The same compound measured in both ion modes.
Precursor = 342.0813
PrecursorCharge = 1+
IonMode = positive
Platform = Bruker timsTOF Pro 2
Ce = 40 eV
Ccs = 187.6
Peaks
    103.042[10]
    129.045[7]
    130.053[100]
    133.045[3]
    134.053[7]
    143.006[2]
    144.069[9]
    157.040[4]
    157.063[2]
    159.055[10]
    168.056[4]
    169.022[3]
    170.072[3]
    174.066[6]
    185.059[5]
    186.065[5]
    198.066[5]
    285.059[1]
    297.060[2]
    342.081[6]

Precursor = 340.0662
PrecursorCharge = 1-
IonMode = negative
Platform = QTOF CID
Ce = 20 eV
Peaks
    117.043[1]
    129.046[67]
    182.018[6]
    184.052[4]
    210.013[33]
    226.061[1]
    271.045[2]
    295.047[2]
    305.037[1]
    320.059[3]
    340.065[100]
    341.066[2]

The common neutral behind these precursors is 341.0740 from 342.0813 as [M+H]+; 341.0735 from 340.0662 as [M-H]-.
1. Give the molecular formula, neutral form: C18H13ClFN3O
2. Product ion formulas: from the [M+H]+ precursor, 174.066 C9H8N3O+; 159.055 C9H7N2O+; 134.053 C9H7F+; 130.053 C8H6N2+; 129.045 C8H5N2+
3. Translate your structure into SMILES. O=C(NC1CC1c1ccc(Cl)c(F)c1)c1ccnc2ccncc12
4. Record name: N-[(1R,2S)-2-(4-chloro-3-fluorophenyl)cyclopropyl]-1,6-naphthyridine-4-carboxamide
